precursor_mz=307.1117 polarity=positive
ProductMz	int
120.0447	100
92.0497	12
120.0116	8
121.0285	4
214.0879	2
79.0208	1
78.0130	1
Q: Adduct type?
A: [M+H]+
Q: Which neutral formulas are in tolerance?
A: C15H18N2O3S (+2.0 ppm), C13H20F2N2S2 (+2.7 ppm), C20H15FO2 (-3.9 ppm), C10H19ClN6OS (+4.8 ppm), C15H18F4S (-6.9 ppm); 52 CHNOPSFCl formulas within 10 ppm
Q: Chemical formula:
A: C15H18N2O3S
Q: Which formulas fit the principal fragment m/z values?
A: 120.0447 C7H6NO+; 120.0116 C3H6NO2S+; 92.0497 C6H6N+
Q: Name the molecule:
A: N-[dimethyl(oxo)-lambda6-sulfanylidene]-4-(hex-5-ynamido)benzamide
Q: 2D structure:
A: C#CCCCC(=O)Nc1ccc(C(=O)N=S(C)(C)=O)cc1
Q: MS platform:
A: Bruker timsTOF Pro 2
Q: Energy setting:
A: 40 eV
Q: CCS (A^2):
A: 181.0
